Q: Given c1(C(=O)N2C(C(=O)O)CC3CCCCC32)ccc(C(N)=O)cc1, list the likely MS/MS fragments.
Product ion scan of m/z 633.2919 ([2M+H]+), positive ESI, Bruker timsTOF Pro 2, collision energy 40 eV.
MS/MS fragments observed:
124.1123 [185] (C8H14N+);
148.0398 [235] (C8H6NO2+);
271.1447 [436] (C16H19N2O2+);
299.1384 [36] (C17H19N2O3+);
317.1500 [999] (C17H21N2O4+)
